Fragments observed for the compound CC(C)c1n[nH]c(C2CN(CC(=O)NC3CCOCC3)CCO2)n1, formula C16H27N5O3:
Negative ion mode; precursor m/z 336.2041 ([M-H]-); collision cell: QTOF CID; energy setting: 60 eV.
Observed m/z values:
> 30 %	110.072 [C5H8N3-],120.057 [C6H6N3-],121.064,123.080,136.088 [C7H10N3-]
5–30 %	124.088 [C6H10N3-],138.066 [C6H8N3O-],149.083 [C7H9N4-]
